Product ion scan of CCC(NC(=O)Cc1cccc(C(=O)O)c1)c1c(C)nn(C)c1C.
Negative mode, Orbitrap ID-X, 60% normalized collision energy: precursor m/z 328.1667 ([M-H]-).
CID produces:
STRONG (above 30% of base peak): m/z 41.998 91.055
MEDIUM (5-30%): m/z 135.045
WEAK (below 5%): m/z 170.071
